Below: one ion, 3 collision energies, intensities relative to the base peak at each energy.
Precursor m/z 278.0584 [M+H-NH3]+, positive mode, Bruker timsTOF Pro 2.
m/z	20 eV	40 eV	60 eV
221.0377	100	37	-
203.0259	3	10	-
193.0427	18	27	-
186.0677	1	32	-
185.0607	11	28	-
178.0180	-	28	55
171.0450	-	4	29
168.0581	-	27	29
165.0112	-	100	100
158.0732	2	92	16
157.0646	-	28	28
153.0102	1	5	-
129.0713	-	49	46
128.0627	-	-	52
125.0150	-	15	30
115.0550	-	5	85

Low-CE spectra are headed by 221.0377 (C12H10ClO2+); high-CE spectra are headed by 165.0112 (C9H6ClO+).
Question: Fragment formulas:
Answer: 221.0377 C12H10ClO2+; 203.0259 C12H8ClO+; 193.0427 C11H10ClO+; 185.0607 C12H9O2+; 178.0180 C10H7ClO+; 171.0450 C11H7O2+; 165.0112 C9H6ClO+; 157.0646 C11H9O+
Question: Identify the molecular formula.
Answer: C14H15ClN2O3
Question: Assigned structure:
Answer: NC(=O)CNC(=O)C1CC12CCOc1ccc(Cl)cc12
